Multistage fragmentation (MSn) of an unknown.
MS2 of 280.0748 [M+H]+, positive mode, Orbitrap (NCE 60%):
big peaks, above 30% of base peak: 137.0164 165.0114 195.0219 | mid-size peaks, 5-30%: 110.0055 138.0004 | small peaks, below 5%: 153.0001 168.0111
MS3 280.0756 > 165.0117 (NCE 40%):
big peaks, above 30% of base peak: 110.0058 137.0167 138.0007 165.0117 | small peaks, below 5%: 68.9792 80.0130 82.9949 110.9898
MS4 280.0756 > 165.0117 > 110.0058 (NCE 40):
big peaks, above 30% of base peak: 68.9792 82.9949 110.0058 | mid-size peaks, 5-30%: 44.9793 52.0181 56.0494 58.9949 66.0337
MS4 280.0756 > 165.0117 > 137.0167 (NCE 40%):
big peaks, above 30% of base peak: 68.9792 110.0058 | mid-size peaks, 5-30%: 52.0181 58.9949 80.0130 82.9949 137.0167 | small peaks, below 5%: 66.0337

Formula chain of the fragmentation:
C12H14N3O3S+ -(C5H9NO2)-> C7H5N2OS+ -(C2HNO)-> C5H4NS+
C12H14N3O3S+ -(C5H9NO2)-> C7H5N2OS+ -(CO)-> C6H5N2S+
{"formula": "C12H13N3O3S", "smiles": "CC(C)NC(=O)Nc1nc2cc3c(cc2s1)OCO3"}
